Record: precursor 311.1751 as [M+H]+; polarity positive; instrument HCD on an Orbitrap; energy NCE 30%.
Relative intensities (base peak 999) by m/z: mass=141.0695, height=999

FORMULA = C19H22N2O2
SMILES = O=C(NC1CC1)C1CN(Cc2cccc3ccccc23)CCO1
